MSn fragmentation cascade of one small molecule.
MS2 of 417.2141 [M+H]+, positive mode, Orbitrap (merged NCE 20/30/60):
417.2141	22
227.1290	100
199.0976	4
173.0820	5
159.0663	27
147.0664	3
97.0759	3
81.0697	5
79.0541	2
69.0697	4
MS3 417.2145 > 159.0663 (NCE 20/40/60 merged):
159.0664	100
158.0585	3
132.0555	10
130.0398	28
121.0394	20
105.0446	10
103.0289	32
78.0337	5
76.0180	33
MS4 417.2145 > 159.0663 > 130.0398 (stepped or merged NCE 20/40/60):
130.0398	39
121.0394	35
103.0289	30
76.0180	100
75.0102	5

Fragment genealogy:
C22H25N8O+ -(C14H18N4O)-> C8H7N4+ -(CH3N)-> C7H4N3+
Predicted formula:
C22H24N8O
Resolved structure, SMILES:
c1nc(OCC2CCN(c3ncnc4cnccc34)CC2)cc(-n2nc(C)cc2C)n1
